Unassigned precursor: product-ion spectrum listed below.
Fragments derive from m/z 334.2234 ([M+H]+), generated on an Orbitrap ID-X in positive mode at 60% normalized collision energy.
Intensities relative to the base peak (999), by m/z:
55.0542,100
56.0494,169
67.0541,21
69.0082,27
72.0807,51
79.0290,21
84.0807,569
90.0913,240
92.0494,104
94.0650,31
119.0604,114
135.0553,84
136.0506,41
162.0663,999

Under [M+H]+, neutral M equals 334.2234 - 1.0073 = 333.2161 Da.
Filtering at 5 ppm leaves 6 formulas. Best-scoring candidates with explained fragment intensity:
C17H27N5O2 -1.1 ppm, 100%
C12H28ClN9 +1.5 ppm, 80%
C16H31NO6 +3.0 ppm, 45%
C14H28FN5O3 -4.5 ppm, 47%
Result: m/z 90.0913 explained (C4H12NO+, C17H27N5O2); not explained (C12H28ClN9).
Most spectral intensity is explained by C17H27N5O2; it sits at -1.1 ppm with RDBE 7.
Assigned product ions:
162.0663 C8H8N3O+, loss of C9H20N2O
135.0553 C7H7N2O+, loss of C10H21N3O
119.0604 C7H7N2+, loss of C10H21N3O2
92.0494 C6H6N+, loss of C11H22N4O2
90.0913 C4H12NO+, loss of C13H16N4O
84.0807 C5H10N+, loss of C12H18N4O2; tetrahydropyridinium (piperidine type)
72.0807 C4H10N+, loss of C13H18N4O2
56.0494 C3H6N+, loss of C14H22N4O2
55.0542 C4H7+, loss of C13H21N5O2
Candidate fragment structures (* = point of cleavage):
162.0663 *C(=O)Nc1ccc(C2CC2)nn1
119.0604 *c1ccc(C2CC2)nn1
90.0913 *N(C)CCCO
84.0807 *C1CCN(*)CC1
Match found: C17H27N5O2 / CN(CCCO)C1CCN(C(=O)Nc2ccc(C3CC3)nn2)CC1
